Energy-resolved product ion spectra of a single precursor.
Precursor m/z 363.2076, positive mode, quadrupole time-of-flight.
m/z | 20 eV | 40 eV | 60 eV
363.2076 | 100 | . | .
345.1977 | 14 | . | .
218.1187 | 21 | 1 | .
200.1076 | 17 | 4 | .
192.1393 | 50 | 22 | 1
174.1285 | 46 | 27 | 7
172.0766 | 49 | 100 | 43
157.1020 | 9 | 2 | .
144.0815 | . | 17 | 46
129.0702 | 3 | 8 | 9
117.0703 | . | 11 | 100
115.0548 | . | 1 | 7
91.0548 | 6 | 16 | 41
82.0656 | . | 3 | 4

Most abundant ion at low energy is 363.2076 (C23H27N2O2+); at high energy it is 117.0703 (C9H9+).
What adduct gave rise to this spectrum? [M+H]+. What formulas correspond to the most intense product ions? 345.1977 C23H25N2O+; 218.1187 C13H16NO2+; 200.1076 C13H14NO+; 192.1393 C12H18NO+; 174.1285 C12H16N+; 172.0766 C11H10NO+; 144.0815 C10H10N+; 117.0703 C9H9+. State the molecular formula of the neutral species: C23H26N2O2. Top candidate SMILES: Cc1cc(C)c2cc(C(=O)N3CCCC(CO)(c4ccccc4)C3)[nH]c2c1.
